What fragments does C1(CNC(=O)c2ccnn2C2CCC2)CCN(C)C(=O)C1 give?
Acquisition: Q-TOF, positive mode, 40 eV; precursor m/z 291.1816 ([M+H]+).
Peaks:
  82.0653:10 [C5H8N+]
  83.0733:4 [C5H9N+]
  84.0809:8 [C5H10N+]
  95.0244:76 [C4H3N2O+]
  98.0963:2 [C6H12N+]
  107.0607:4 [C6H7N2+]
  110.0605:4 [C6H8NO+]
  110.0715:6 [C5H8N3+]
  121.0766:10 [C7H9N2+]
  126.0917:100 [C7H12NO+]
  134.0717:39 [C7H8N3+]
  143.1185:33 [C7H15N2O+]
  149.0717:25 [C8H9N2O+]
  160.0877:10 [C9H10N3+]
  162.0670:10 [C8H8N3O+]
  219.1247:54 [C11H15N4O+]
  237.1349:5 [C11H17N4O2+]
CCS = 171.2
